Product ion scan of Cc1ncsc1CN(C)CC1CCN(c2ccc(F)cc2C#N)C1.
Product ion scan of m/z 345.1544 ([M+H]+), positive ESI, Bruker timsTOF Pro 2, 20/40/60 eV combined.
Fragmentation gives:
moz:85.0114; rel_int:12 | moz:112.0221; rel_int:100; label:C5H6NS+ | moz:189.0829; rel_int:5; label:C11H10FN2+ | moz:232.1252; rel_int:3; label:C13H15FN3+ | moz:234.1408; rel_int:10; label:C13H17FN3+ | moz:345.1552; rel_int:21; label:C18H22FN4S+
Ion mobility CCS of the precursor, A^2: 176.2
